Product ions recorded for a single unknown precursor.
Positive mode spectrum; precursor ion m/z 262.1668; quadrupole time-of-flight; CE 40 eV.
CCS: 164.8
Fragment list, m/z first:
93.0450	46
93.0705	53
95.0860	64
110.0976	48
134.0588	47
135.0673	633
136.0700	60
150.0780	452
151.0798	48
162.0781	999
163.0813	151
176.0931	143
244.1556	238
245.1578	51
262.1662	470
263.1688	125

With [M+H]+ as the ion type, we get M = 262.1668 - 1.0073 = 261.1595.
Entry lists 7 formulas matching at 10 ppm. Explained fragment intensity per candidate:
C13H19N5O +2.2 ppm, 86%
C10H20FN5O2 -2.2 ppm, 13%
C11H24N3O2P -4.2 ppm, 79%
C12H24ClN3O -4.8 ppm, 43%
C12H23NO5 +7.3 ppm, 83%
Note: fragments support C13H19N5O best. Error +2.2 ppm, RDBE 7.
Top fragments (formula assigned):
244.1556 C13H18N5+, loss of water (H2O)
176.0931 C8H10N5+, loss of C5H10O
162.0781 C7H8N5+, loss of C6H12O
150.0780 C6H8N5+, loss of C7H12O
135.0673 C6H7N4+, loss of C7H13NO
95.0860 C7H11+, loss of C6H9N5O
93.0705 C7H9+, loss of C6H11N5O
Identified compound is 2-[({3-methyl-[1,2,4]triazolo[4,3-b]pyridazin-6-yl}amino)methyl]cyclohexan-1-ol; C13H19N5O; Cc1nnc2ccc(NCC3CCCCC3O)nn12
